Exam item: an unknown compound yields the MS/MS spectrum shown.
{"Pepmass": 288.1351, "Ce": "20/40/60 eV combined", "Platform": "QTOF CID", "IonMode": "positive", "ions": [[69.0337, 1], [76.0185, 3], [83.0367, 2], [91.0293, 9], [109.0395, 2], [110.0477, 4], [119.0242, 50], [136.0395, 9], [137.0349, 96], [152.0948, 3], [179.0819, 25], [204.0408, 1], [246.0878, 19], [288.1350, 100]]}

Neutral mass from [M+H]+: 288.1351 - 1.0073 = 287.1278 Da.
A 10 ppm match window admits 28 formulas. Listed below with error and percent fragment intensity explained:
C12H18FN3O4 -1.1 ppm, 69%
C15H17N3O3 +2.9 ppm, 100%
C9H18N7O2P +6.5 ppm, 91%
C8H14FN9O2 +8.3 ppm, 91%
Since C15H17N3O3 explains more fragment intensity than any rival, it was chosen (+2.9 ppm, RDBE 9).
So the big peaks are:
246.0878 C12H12N3O3+, loss of propene (C3H6)
179.0819 C9H11N2O2+, loss of C6H7NO
152.0948 C8H12N2O+, loss of C7H6NO2
137.0349 C6H5N2O2+, loss of C9H13NO
136.0395 C7H6NO2+, loss of C8H12N2O
119.0242 C6H3N2O+, loss of C9H15NO2
110.0477 C5H6N2O+, loss of C10H12NO2
91.0293 C5H3N2+, loss of C10H15NO3
Suggested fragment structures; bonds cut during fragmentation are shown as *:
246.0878 *c1cc(C(=O)Nc2ccc(=O)n(CCC)c2)no1
179.0819 *C(=O)Nc1ccc(=O)n(CCC)c1
152.0948 *Nc1ccc(=O)n(CCC)c1
137.0349 *C(=O)Nc1ccc(=O)n(*)c1
Taken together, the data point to CCCn1cc(NC(=O)c2cc(C3CC3)on2)ccc1=O (C15H17N3O3).
